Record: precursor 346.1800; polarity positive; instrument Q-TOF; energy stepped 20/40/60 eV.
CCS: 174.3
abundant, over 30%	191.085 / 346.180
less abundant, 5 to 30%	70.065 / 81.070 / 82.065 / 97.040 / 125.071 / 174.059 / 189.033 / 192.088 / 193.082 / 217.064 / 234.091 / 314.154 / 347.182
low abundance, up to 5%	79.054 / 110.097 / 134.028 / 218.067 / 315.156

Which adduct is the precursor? [M+H]+. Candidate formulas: C15H27N3O4S (+1.4 ppm), C13H29F2N3OS2 (+2.1 ppm), C19H19N7 (+7.3 ppm); 46 CHNOPSFCl formulas within 10 ppm. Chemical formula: C15H27N3O4S. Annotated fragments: 217.064 C8H13N2O3S+, 174.059 C7H12NO2S+, 70.065 C4H8N+. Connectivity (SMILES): COCC1(CNC(=O)N2CCC(N3CCCS3(=O)=O)C2)CCC1.
